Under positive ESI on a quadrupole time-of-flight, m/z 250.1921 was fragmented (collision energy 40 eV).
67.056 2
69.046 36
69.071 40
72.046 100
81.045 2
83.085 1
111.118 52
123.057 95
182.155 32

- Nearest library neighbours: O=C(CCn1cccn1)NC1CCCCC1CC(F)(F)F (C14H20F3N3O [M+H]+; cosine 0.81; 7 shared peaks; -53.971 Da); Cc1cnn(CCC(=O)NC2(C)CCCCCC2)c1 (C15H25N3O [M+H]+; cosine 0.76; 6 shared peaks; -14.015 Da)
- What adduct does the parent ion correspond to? [M+H]+
- What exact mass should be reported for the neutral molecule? 249.1841
- Candidate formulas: C11H24FN3O2 (-1.7 ppm), C14H23N3O (+2.9 ppm), C7H20FN9 (+9.0 ppm); 5 CHNOPSFCl formulas within 10 ppm
- Determine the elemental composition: C14H23N3O
- Which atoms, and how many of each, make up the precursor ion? C14H24N3O+
- Sum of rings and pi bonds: 5
- Output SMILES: CC1CCCC(NC(=O)CCn2cccn2)C1C
